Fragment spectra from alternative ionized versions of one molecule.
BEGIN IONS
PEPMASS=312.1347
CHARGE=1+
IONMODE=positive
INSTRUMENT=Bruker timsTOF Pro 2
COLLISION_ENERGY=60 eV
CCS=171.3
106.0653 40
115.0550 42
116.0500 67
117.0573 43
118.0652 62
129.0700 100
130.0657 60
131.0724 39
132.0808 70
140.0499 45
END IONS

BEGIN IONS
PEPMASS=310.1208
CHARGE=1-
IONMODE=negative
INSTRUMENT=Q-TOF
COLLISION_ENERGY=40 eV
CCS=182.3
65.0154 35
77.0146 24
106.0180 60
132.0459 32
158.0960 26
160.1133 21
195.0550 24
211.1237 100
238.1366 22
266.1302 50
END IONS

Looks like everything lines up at 311.1274 from 312.1347 as [M+H]+, 311.1281 from 310.1208 as [M-H]- neutral.
{"formula": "C17H17N3O3", "fragments": "from the [M+H]+ precursor, 132.0808 C9H10N+; 130.0657 C9H8N+; 129.0700 C10H9+; 118.0652 C8H8N+; 116.0500 C8H6N+", "smiles": "O=C(O)c1cnc(C(=O)N2CCCCCc3ccccc32)cn1"}
